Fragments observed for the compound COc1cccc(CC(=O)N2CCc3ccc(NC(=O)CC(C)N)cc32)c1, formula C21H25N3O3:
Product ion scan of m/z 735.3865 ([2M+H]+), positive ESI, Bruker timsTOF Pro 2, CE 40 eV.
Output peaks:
high (30-100%): [325.155,368.197]
mid (5-30%): [177.103,283.144]
